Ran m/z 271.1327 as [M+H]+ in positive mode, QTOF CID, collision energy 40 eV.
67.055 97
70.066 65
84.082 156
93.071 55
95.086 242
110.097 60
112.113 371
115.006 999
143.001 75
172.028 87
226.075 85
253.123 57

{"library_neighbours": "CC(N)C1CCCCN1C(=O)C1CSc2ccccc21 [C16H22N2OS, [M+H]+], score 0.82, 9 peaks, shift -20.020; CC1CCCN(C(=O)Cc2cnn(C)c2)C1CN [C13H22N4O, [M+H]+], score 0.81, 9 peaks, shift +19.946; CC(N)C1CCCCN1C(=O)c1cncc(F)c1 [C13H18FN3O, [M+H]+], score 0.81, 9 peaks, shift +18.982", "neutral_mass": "270.1247", "formula": "C12H19ClN4O", "diagnostic_ions": "84.082 = tetrahydropyridinium (piperidine type)", "smiles": "C1(CCN)CCCCN1C(=O)Cn1cc(Cl)cn1"}
